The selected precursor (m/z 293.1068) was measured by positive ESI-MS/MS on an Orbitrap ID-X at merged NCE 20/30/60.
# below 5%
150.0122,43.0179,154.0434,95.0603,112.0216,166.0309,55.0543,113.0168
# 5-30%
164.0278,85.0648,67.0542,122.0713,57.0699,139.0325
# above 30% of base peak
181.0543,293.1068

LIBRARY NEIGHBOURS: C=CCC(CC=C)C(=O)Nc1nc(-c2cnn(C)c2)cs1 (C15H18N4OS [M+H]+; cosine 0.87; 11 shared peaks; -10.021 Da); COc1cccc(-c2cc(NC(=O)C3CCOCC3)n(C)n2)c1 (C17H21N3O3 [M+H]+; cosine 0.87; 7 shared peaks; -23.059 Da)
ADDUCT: [M+H]+
NEUTRAL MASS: 292.0994
CANDIDATE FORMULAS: C13H22ClO3P (+0.1 ppm), C13H16N4O2S (+0.4 ppm), C8H19F2N2O5P (-1.5 ppm), C10H17FN4O3S (-3.5 ppm), C8H11F3N8O (-4.3 ppm); 19 CHNOPSFCl formulas within 5 ppm
FORMULA: C13H16N4O2S
FRAGMENTS: 181.0543 C7H9N4S+; 164.0278 C7H6N3S+; 150.0122 C6H4N3S+; 139.0325 C6H7N2S+; 85.0648 C5H9O+; 67.0542 C5H7+; 57.0699 C4H9+; 43.0179 C2H3O+
GROUPS: amide; pyrazole; thiazole
SMILES: Cn1cc(-c2csc(NC(=O)C3CCOCC3)n2)cn1
